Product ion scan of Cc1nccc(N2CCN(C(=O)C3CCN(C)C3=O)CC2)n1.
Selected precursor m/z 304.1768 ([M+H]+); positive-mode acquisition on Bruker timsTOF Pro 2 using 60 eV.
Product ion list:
> 136.087 / 100
> 93.045 / 50
> 95.061 / 32
> 138.092 / 31
> 98.060 / 30
> 109.077 / 25
> 70.065 / 22
> 110.073 / 15
> 125.071 / 13
> 94.052 / 12
> 122.072 / 11
Ion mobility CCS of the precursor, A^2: 169.8
